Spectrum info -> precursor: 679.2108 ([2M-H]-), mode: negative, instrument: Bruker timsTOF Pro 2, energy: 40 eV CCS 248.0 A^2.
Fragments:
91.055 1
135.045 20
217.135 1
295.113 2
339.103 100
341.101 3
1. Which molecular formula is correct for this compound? C15H20N2O5S
2. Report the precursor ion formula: C30H39N4O10S2-
3. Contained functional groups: carboxylic acid; amide; sulfonamide; benzene ring; pyrrolidine
4. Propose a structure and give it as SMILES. CS(=O)(=O)N1CCCC1CNC(=O)Cc1ccc(C(=O)O)cc1
5. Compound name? 4-[({[(2R)-1-methanesulfonylpyrrolidin-2-yl]methyl}carbamoyl)methyl]benzoic acid
